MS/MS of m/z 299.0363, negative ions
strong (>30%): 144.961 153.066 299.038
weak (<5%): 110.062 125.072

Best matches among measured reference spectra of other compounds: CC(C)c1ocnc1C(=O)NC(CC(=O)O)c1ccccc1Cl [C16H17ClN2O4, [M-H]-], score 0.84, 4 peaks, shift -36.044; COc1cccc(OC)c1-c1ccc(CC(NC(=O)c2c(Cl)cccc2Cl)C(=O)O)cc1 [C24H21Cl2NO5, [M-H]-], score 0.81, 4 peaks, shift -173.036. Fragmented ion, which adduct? [M-H]-. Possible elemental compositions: C7H11F2N4O5P (+0.2 ppm), C13H14Cl2N2O2 (+1.1 ppm), C9H15ClFN2O4P (-2.1 ppm), C11H10ClFN4O3 (+3.4 ppm), C11H12N2O6S (+6.6 ppm); 69 CHNOPSFCl formulas within 10 ppm. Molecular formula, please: C13H14Cl2N2O2. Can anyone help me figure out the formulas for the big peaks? 153.066 C7H9N2O2-; 144.961 C6H3Cl2-. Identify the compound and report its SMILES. Clc1ccc(Cl)c(C(=O)NCC2CCCC(=O)N2)c1. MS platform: Bruker timsTOF Pro 2. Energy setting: stepped 20/40/60 eV. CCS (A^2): 169.7.
